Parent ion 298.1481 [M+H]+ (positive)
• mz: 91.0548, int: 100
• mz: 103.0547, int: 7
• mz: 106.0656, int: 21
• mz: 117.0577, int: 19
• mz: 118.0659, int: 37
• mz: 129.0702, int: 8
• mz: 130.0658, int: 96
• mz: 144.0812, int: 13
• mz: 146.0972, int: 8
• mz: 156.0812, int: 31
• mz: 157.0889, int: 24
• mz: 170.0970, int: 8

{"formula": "C15H23NO3S", "precursor_ion": "C15H24NO3S+", "fragments": "130.0658 C9H8N+, 118.0659 C8H8N+, 91.0548 C7H7+", "smiles": "CCOC1CC(CNc2ccccc2CS(C)(=O)=O)C1", "instrument": "Bruker timsTOF Pro 2", "collision_energy": "60 eV"}
